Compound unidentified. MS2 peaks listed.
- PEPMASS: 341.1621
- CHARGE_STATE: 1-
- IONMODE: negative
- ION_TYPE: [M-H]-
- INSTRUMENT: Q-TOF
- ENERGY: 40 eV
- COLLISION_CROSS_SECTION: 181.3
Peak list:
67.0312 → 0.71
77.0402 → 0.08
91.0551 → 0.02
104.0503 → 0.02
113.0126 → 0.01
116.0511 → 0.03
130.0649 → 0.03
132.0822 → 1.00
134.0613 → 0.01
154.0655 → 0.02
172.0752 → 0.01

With [M-H]- as the ion type, we get M = 341.1621 + 1.0073 = 342.1694.
Mass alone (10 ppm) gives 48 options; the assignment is C18H22N4O3, error +0.5 ppm, RDBE 10.
Product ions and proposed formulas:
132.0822 C9H10N-, loss of C9H11N3O3
116.0511 C8H6N-, loss of C10H15N3O3
77.0402 C6H5-, loss of C12H16N4O3
67.0312 C3H3N2-, loss of C15H18N2O3
Suggested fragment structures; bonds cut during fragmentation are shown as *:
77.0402 *c1ccccc1
67.0312 *n1cccn1
Confirmed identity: 4-benzyl-5-oxo-N-[1-(1H-pyrazol-1-yl)propan-2-yl]morpholine-3-carboxamide, C18H22N4O3, CC(Cn1cccn1)NC(=O)C1COCC(=O)N1Cc1ccccc1
